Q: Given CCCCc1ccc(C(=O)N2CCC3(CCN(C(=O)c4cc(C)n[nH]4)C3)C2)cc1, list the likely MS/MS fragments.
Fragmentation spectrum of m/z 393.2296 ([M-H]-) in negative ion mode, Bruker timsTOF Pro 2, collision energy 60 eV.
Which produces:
+++, over 30% | 81.045 / 108.033 / 124.052
++, 5 to 30% | 65.014 / 123.057 / 135.043 / 136.052 / 231.126
CCS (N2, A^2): 199.7
